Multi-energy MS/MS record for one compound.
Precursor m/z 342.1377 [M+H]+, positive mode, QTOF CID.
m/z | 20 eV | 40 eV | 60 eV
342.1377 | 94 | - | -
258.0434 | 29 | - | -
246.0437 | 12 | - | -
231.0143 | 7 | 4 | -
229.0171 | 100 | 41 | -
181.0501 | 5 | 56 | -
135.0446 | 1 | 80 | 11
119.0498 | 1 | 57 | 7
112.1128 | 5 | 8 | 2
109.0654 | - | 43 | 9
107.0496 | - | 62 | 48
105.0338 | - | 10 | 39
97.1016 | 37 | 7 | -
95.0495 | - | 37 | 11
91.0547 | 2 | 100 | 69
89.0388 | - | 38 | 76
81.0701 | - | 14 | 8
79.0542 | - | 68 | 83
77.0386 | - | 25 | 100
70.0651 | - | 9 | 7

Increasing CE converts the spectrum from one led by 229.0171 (C9H9O5S+) to one led by 77.0386 (C6H5+).
{"fragments": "258.0434 C10H12NO5S+, 246.0437 C9H12NO5S+, 229.0171 C9H9O5S+, 135.0446 C8H7O2+, 119.0498 C8H7O+, 109.0654 C7H9O+, 107.0496 C7H7O+, 105.0338 C7H5O+", "formula": "C16H23NO5S", "smiles": "COc1ccc(CC(=O)O)cc1S(=O)(=O)N1CCCC1C(C)C"}
